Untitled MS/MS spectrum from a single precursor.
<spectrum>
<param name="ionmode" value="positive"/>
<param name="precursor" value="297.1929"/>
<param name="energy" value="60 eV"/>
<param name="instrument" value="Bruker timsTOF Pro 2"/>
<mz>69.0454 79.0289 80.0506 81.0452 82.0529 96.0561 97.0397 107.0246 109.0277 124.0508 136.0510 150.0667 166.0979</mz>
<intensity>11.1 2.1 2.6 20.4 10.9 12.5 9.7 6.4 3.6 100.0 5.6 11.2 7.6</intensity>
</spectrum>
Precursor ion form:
[M+H]+
Annotate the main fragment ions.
150.0667 C7H8N3O+, 124.0508 C5H6N3O+, 96.0561 C4H6N3+, 81.0452 C4H5N2+, 69.0454 C3H5N2+
What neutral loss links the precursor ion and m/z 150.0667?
C7H17NO2
Elemental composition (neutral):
C14H24N4O3
Q: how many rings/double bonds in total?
5
Translate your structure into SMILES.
COCC1COCCN1C(=O)Nc1cn(C)nc1C(C)C
